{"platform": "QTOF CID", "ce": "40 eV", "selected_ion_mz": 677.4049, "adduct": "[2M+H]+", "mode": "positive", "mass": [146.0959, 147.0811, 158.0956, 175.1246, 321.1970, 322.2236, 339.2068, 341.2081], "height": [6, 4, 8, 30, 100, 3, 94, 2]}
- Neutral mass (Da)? 338.1994
- State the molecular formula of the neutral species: C21H26N2O2
- Structure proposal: CC(C)c1ccc(C(=O)N2CCC(O)(Cc3ccccn3)CC2)cc1
